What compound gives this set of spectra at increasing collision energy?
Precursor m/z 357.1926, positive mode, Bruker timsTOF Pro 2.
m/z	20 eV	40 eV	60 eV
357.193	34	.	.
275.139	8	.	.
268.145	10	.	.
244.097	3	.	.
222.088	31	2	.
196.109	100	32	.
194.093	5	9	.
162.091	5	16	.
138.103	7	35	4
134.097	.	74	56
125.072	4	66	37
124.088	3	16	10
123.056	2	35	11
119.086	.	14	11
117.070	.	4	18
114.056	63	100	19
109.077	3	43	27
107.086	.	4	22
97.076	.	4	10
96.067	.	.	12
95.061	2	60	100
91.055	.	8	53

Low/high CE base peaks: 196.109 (C9H14N3O2+) / 95.061 (C5H7N2+).
- What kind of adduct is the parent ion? [M+H]+
- What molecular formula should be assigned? C19H24N4O3
- Structural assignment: CCc1cc(NC(=O)C2OCC(=O)N(C)C2c2cnn(C)c2)ccc1C
